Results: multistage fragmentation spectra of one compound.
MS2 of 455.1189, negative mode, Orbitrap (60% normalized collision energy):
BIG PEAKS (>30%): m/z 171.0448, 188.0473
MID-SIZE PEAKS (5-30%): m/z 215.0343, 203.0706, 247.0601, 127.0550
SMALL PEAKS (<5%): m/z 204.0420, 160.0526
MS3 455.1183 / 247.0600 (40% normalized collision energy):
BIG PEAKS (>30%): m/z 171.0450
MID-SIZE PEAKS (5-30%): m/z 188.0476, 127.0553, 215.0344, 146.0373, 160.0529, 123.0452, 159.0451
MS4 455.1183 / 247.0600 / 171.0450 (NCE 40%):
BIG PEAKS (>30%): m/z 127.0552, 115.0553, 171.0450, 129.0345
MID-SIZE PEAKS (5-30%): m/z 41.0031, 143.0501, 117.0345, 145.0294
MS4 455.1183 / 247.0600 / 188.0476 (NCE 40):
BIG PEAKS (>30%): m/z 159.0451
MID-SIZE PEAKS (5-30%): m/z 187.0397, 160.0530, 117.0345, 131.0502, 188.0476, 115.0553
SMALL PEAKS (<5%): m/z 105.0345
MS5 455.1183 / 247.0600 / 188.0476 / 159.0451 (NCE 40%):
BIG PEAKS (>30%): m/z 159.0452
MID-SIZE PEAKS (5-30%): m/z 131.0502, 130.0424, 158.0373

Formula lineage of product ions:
C20H23O12-, minus C7H12O7 gives C13H11O5-, minus C2H4O3 gives C11H7O2-
C20H23O12-, minus C7H12O7 gives C13H11O5-, minus C2H3O2 gives C11H8O3-, minus CHO gives C10H7O2-
1. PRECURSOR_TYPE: [M+HCOO]-
2. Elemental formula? C19H22O10
3. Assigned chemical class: Organooxygen compounds / Carbohydrates and carbohydrate conjugates
4. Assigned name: Aloenin
5. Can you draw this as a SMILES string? COc1cc(-c2c(C)cc(O)cc2OC2OC(CO)C(O)C(O)C2O)oc(=O)c1
6. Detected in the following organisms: Aloe arborescens, Aloe vera, Aloe nyeriensis and 21 more
